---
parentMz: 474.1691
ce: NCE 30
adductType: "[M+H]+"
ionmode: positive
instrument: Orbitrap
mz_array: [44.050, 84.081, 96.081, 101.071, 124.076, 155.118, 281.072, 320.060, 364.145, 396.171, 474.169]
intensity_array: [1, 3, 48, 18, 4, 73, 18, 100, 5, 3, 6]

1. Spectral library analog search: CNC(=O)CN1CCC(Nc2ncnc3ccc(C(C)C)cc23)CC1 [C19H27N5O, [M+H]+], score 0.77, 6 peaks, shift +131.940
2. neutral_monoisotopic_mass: 473.1630
3. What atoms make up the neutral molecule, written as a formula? C23H25ClFN5O3
4. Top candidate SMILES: CNC(=O)CN1CCC(Oc2cc3c(Nc4cccc(Cl)c4F)ncnc3cc2OC)CC1
5. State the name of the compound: Sapitinib
